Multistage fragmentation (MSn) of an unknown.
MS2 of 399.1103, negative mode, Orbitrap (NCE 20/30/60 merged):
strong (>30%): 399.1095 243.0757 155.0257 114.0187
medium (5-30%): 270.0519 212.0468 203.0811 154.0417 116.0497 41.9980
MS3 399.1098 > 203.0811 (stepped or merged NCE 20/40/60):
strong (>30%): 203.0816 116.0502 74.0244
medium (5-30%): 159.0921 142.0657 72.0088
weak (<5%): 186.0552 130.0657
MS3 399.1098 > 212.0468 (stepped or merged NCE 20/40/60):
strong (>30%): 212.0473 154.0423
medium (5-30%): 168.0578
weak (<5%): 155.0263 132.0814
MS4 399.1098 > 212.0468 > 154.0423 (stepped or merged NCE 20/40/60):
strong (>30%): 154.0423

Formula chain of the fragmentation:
C21H20ClN2O4- -(C10H9ClO2)-> C11H11N2O2-
C21H20ClN2O4- -(C11H9NO2)-> C10H11ClNO2- -(C2H2O2)-> C8H9ClN-
The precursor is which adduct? [M-H]-. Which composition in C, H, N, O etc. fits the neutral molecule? C21H21ClN2O4. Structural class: Organic acids and derivatives / Carboxylic acids and derivatives. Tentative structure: Cc1cc(OCC(=O)NC(Cc2c[nH]c3ccccc23)C(=O)O)cc(C)c1Cl.
